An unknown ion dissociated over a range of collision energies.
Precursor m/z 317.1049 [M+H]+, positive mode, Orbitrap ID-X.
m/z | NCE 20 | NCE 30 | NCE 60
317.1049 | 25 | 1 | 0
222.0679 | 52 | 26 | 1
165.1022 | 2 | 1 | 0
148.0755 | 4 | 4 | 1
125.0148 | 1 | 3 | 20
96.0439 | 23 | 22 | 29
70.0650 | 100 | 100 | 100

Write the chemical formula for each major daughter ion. 222.0679 C12H13ClNO+, 125.0148 C7H6Cl+, 96.0439 C5H6NO+, 70.0650 C4H8N+
Formula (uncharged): C17H17ClN2O2
Connectivity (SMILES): c1cccc(OC2CCN(C(=O)Cc3ccc(Cl)cc3)C2)n1
